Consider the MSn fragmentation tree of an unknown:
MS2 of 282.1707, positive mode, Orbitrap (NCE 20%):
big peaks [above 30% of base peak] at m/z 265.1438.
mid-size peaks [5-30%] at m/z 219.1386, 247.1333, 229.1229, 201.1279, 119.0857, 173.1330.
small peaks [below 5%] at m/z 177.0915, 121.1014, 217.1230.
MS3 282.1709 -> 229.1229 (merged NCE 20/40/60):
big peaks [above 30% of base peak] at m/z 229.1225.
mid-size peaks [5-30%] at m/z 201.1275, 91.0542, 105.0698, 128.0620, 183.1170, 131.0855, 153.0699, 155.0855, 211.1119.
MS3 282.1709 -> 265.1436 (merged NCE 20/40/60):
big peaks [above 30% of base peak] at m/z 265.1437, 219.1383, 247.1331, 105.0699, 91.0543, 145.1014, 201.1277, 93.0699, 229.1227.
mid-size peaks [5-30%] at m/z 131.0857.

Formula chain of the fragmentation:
C15H24NO4+ -(H7NO2)-> C15H17O2+
C15H24NO4+ -(H3N)-> C15H21O4+
1. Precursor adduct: [M+NH4]+
2. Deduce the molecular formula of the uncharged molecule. C15H20O4
3. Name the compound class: Lipids and lipid-like molecules > Prenol lipids > Terpene lactones
4. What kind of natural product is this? Terpenoids / Sesquiterpenoids
5. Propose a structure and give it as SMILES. C=C1C(=O)OCC1CC=C(C)CC1CC(C)C(=O)O1
6. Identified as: (4R)-3-methylidene-4-[(E)-3-methyl-4-(4-methyl-5-oxooxolan-2-yl)but-2-enyl]oxolan-2-one
